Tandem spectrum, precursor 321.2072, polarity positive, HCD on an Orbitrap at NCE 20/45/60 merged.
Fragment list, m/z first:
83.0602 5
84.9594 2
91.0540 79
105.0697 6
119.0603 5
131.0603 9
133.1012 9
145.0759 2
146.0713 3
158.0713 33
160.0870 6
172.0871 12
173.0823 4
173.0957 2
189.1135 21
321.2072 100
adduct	[M+H]+
formula	C20H24N4
smiles	Cc1nccn1-c1ncccc1CNC(c1ccccc1)C(C)C
